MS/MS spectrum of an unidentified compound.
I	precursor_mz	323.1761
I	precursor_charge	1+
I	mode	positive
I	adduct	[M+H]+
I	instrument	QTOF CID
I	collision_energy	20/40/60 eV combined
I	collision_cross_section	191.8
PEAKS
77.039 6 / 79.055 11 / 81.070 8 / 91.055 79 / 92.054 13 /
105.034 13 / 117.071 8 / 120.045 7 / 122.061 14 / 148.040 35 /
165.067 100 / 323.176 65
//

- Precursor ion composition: C20H23N2O2+
- Which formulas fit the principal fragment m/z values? 165.067 C8H9N2O2+; 148.040 C8H6NO2+; 122.061 C7H8NO+; 117.071 C9H9+; 105.034 C7H5O+; 91.055 C7H7+; 81.070 C6H9+; 79.055 C6H7+
- Elemental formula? C20H22N2O2
- Ring/double-bond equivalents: 11
- Molecular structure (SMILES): NC(=O)c1cccc(C(=O)NC2CCC(c3ccccc3)CC2)c1
